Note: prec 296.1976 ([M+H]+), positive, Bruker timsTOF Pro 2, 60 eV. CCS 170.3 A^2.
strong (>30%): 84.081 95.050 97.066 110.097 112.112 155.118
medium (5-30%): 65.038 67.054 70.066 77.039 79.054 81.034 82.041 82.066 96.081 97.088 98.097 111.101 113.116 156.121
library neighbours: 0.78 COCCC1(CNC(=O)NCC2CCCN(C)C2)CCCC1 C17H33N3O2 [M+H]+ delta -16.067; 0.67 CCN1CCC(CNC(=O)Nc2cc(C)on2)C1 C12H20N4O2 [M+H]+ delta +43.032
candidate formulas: C8H25N9OS (+0.2 ppm), C15H25N3O3 (+2.5 ppm), C13H30NO4P (-3.1 ppm); 14 CHNOPSFCl formulas within 10 ppm
formula: C15H25N3O3
diagnostic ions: 84.081 = tetrahydropyridinium (piperidine type)
name: 3-[1-(furan-2-yl)-2-methoxyethyl]-1-[(1-methylpiperidin-3-yl)methyl]urea
smiles: COCC(NC(=O)NCC1CCCN(C)C1)c1ccco1
